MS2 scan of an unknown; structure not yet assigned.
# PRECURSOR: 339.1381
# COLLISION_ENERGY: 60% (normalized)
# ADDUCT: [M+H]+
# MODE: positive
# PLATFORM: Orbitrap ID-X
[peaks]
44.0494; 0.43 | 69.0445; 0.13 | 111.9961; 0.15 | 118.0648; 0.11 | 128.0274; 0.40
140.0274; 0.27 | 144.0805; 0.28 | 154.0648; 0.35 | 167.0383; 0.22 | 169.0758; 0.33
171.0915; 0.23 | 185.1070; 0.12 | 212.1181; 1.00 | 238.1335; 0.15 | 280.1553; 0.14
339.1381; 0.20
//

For [M+H]+ the neutral molecule weighs 339.1381 - 1.0073 = 338.1308.
Formula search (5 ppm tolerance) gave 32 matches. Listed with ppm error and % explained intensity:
C15H20FN4O2P +0.1 ppm, 97%
C17H18N6S -1.6 ppm, 100%
C14H19FN6OS -5.0 ppm, 100%
Fragment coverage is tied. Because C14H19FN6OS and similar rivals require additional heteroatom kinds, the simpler C17H18N6S is chosen (-1.6 ppm; RDBE 12).
Which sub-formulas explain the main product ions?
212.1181 C13H14N3+, loss of C4H5N3S
169.0758 C11H9N2+, loss of C6H10N4S
154.0648 C11H8N+, loss of C6H11N5S
128.0274 C4H6N3S+, loss of C13H13N3
44.0494 C2H6N+, loss of C15H13N5S
Give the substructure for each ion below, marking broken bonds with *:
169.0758 *c1ccc(-c2ccccc2C)nn1
Conclusion: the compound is Cc1ccccc1-c1ccc(N2CCN(c3cnsn3)CC2)nn1, formula C17H18N6S.
